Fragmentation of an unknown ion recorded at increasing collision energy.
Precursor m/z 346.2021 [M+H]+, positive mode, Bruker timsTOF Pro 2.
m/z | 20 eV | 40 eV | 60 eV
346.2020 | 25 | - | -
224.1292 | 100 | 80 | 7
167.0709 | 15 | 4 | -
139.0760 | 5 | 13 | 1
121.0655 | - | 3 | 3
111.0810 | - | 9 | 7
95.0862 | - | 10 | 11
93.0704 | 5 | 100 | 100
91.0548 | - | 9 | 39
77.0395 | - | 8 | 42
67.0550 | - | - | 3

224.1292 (C12H18NO3+) is most intense at low collision energy but is overtaken by 93.0704 (C7H9+) at high collision energy.
fragments: 224.1292 C12H18NO3+; 167.0709 C9H11O3+; 139.0760 C8H11O2+; 95.0862 C7H11+; 93.0704 C7H9+; 91.0548 C7H7+; 77.0395 C6H5+
formula: C20H27NO4
smiles: Cc1cccc(C)c1OCC(C)NC(=O)C12CCC(C(=O)O)(CC1)C2
name: 4-{[1-(2,6-dimethylphenoxy)propan-2-yl]carbamoyl}bicyclo[2.2.1]heptane-1-carboxylic acid
